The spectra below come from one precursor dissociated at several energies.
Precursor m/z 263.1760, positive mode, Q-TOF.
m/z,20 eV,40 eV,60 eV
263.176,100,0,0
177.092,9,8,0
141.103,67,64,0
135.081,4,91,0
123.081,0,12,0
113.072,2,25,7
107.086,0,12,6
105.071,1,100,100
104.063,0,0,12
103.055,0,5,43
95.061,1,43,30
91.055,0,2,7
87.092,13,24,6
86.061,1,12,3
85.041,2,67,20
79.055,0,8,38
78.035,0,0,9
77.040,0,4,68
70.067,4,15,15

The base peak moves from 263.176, C15H23N2O2+, at the lowest energy to 105.071, C8H9+, at the highest.
Q: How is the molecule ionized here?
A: [M+H]+
Q: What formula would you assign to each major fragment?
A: 141.103 C7H13N2O+; 135.081 C9H11O+; 123.081 C8H11O+; 113.072 C5H9N2O+; 107.086 C8H11+; 105.071 C8H9+; 104.063 C8H8+; 103.055 C8H7+
Q: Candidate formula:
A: C15H22N2O2
Q: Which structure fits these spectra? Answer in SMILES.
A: Cc1cccc(OCCC(=O)N2CCC(N)C2)c1C
